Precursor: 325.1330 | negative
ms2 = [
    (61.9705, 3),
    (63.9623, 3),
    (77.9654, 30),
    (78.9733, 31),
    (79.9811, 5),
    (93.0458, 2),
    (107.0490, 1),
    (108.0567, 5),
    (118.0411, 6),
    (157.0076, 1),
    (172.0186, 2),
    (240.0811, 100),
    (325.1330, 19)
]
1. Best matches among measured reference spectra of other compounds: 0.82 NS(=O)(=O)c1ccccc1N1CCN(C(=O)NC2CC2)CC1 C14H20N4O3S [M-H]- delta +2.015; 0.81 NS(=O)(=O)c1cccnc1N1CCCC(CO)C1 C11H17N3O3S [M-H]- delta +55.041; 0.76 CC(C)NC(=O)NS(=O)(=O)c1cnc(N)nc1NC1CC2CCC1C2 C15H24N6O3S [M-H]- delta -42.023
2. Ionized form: [M-H]-
3. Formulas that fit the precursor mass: C15H15FN8 (-0.3 ppm), C17H18F4N2 (-1.0 ppm), C14H22N4O3S (-3.0 ppm), C11H24Cl2N6O (+4.3 ppm); 20 CHNOPSFCl formulas within 5 ppm
4. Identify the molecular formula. C14H22N4O3S
5. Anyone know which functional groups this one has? sulfonamide, urea, pyridine, piperidine
6. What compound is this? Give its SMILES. CC(C)NC(=O)NS(=O)(=O)c1cnccc1N1CCCCC1
7. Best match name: 3-({[(isopropylamino)carbonyl]amino}sulfonyl)-4-(1-piperidinyl)pyridine
8. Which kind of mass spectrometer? Orbitrap ID-X, MSn scans merged into one pseudo-MS2
9. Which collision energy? NCE 20/40/45/60 merged
